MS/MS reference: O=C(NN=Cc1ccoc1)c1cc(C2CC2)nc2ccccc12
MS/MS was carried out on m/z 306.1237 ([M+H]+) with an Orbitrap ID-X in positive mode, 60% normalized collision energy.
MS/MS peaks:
large [over 30%]:
168.081 [C12H10N+]; 169.089 [C12H11N+]; 170.097 [C12H12N+]; 195.092 [C13H11N2+]; 211.087 [C13H11N2O+]
medium [5 to 30%]:
128.049 [C9H6N+]; 140.050 [C10H6N+]; 141.045 [C9H5N2+]; 154.065 [C11H8N+]; 155.060 [C10H7N2+]; 167.073 [C12H9N+]; 183.055 [C11H7N2O+]; 183.092 [C12H11N2+]; 184.100 [C12H12N2+]; 185.108 [C12H13N2+]; 187.051; 201.066; 209.071 [C13H9N2O+]; 213.103 [C13H13N2O+]; 223.123
